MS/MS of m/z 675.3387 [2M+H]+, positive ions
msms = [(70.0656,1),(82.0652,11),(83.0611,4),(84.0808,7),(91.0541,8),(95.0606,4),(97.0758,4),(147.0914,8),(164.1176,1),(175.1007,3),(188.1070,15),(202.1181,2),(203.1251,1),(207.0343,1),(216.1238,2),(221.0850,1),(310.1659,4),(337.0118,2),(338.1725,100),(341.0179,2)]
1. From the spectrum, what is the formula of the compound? C17H19N7O
2. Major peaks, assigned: 338.1725 C17H20N7O+; 188.1070 C12H14NO+; 97.0758 C5H9N2+; 95.0606 C5H7N2+; 91.0541 C7H7+; 84.0808 C5H10N+; 82.0652 C5H8N+
3. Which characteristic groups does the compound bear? amide; benzene ring; pyrrolidine
4. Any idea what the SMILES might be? O=C(Cc1ccccc1)N1CCC(CNc2ccc3nnnn3n2)C1
5. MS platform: Bruker timsTOF Pro 2
6. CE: 20/40/60 eV combined
7. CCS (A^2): 243.1
